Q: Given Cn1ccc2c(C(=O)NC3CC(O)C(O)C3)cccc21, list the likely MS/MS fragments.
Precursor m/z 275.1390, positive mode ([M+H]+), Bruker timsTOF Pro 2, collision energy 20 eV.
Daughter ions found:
|| mass || Abundance ||
|| 132.0812 || 59 ||
|| 158.0605 || 100 ||
|| 175.0872 || 6 ||
|| 257.1286 || 18 ||
|| 275.1396 || 91 ||
